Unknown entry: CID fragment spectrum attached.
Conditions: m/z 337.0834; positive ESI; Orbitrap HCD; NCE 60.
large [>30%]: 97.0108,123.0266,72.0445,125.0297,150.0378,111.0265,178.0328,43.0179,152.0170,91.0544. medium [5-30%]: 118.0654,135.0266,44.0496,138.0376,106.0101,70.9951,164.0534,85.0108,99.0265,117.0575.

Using [M+H]+, the arithmetic 337.0834 - 1.0073 gives 336.0761 Da for M.
Mass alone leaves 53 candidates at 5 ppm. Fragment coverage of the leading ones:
C16H17FN2OS2 -1.5 ppm, 97%
C13H15F3N2O3S +1.7 ppm, 100%
C11H12N8O3S +2.4 ppm, 97%
C9H17N6O4PS -2.5 ppm, 97%
C13H15F3N2O3S accounts for m/z 106.0101 as C3H2F2NO+, something the runner-up C11H12N8O3S cannot do.
C13H15F3N2O3S is favoured by the fragmentation data (+1.7 ppm; RDBE 6).
Going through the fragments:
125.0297 C6H7NS+, loss of C7H9F3NO3
123.0266 C7H7S+, loss of C6H9F3N2O3
111.0265 C6H7S+, loss of C7H9F3N2O3
97.0108 C5H5S+, loss of C8H11F3N2O3
72.0445 C3H6NO+, loss of C10H10F3NO2S
Substructures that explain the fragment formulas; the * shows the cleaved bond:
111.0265 *CC(*)c1cccs1
97.0108 *C(*)c1cccs1
72.0445 *CNC(=O)C*
These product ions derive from c1ccsc1C1CN(C(=O)CC(=O)NCC(F)(F)F)CCO1, molecular formula C13H15F3N2O3S.
